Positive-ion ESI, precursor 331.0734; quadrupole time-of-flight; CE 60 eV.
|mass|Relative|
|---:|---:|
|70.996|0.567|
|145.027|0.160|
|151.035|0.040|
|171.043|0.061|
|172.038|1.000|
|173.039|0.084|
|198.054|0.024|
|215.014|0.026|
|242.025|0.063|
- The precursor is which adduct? [M+H]+
- Which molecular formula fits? C14H13F3N2O2S
- Which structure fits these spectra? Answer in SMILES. c1(-c2ccc(C(F)(F)F)cc2)nc(CNC(=O)COC)cs1
- Any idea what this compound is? 2-methoxy-N-({2-[4-(trifluoromethyl)phenyl]-1,3-thiazol-4-yl}methyl)acetamide
